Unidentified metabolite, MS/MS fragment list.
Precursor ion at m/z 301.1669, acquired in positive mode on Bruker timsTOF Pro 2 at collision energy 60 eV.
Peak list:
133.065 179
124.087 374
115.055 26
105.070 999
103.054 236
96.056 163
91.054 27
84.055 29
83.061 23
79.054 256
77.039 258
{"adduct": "[M+H]+", "precursor_ion": "C16H21N4O2+", "formula": "C16H20N4O2", "smiles": "CCC(NC(=O)C1CCOc2ccccc21)c1nc(C)n[nH]1"}
